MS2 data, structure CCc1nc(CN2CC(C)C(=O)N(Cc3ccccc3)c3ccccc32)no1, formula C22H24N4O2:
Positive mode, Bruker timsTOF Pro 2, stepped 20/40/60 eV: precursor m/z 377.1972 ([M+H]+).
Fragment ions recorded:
strong (>30%): 91.055 223.123 279.150
medium (5-30%): 119.061 132.069 133.076 189.103 229.109
Ion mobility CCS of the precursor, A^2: 182.5
